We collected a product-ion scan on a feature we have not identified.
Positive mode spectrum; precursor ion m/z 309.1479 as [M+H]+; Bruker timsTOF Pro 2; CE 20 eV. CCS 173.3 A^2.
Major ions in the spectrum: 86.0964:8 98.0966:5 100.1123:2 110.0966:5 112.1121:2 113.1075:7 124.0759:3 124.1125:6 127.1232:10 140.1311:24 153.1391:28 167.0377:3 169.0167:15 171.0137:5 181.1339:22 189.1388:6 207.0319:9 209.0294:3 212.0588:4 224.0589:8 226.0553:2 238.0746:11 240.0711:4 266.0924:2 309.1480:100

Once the [M+H]+ adduct is accounted for, M = 309.1479 - 1.0073 = 308.1406 Da.
Taking C15H21ClN4O from the 36 candidates at 10 ppm (+0.8 ppm error, RDBE 7).
Peak-by-peak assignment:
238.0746 C11H13ClN3O+, loss of C4H9N
181.1339 C10H17N2O+, loss of C5H5ClN2
169.0167 C7H6ClN2O+, loss of C8H16N2
153.1391 C9H17N2+, loss of C6H5ClN2O
140.1311 C8H16N2+, loss of C7H6ClN2O
The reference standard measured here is N-(5-chloropyridin-2-yl)-2-(4-cyclopropyl-1,4-diazepan-1-yl)acetamide, C15H21ClN4O, O=C(CN1CCCN(C2CC2)CC1)Nc1ccc(Cl)cn1.
